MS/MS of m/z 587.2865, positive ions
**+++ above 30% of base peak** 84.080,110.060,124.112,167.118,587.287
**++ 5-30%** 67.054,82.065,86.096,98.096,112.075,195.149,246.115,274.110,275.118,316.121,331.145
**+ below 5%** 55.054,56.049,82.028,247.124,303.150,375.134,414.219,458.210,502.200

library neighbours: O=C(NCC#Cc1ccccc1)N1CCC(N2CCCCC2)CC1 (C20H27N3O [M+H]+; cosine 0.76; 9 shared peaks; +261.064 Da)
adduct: [M+H]+
candidate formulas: C33H38N4O6 (+0.2 ppm), C28H46F4O4S2 (+3.2 ppm), C26H51O8PS2 (+5.0 ppm); 230 CHNOPSFCl formulas within 5 ppm
formula: C33H38N4O6
precursor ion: C33H39N4O6+
fragments: 331.145 C21H19N2O2+, 195.149 C11H19N2O+, 167.118 C9H15N2O+, 124.112 C8H14N+, 110.060 C6H8NO+, 86.096 C5H12N+, 84.080 C5H10N+, 67.054 C5H7+
class: Alkaloids and derivatives > Camptothecins
np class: Alkaloids; Tryptophan alkaloids
smiles: CCc1c2c(nc3ccc(OC(=O)N4CCC(N5CCCCC5)CC4)cc13)-c1cc3c(c(=O)n1C2)COC(=O)C3(O)CC
name: irinotecan
reported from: Taiwanofungus camphoratus, Glycyrrhiza glabra
instrument: Orbitrap ID-X
collision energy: NCE 20/45/60 merged
